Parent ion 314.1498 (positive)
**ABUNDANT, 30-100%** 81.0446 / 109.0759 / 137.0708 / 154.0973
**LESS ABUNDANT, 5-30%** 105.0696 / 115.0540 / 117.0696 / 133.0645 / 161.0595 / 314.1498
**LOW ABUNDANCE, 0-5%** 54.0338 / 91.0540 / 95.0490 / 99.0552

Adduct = [M+H]+
Candidate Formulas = C15H21F2N3S (+0.3 ppm), C17H19N3O3 (-0.4 ppm), C9H21ClFN7O2 (-1.3 ppm), C14H23ClF3NO (+1.6 ppm); 17 CHNOPSFCl formulas within 5 ppm
Formula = C17H19N3O3
Fragments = 154.0973 C7H12N3O+, 137.0708 C7H9N2O+, 115.0540 C9H7+, 109.0759 C6H9N2+, 81.0446 C4H5N2+
Diagnostic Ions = 91.0540 = benzyl/tropylium
Groups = carboxylic acid, amide, benzene ring, pyrazole
Smiles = CCn1ccc(CC(=O)NC2CC(C(=O)O)c3ccccc32)n1
Instrument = Orbitrap ID-X, MSn scans merged into one pseudo-MS2
Collision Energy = NCE 15/20/40/60 merged
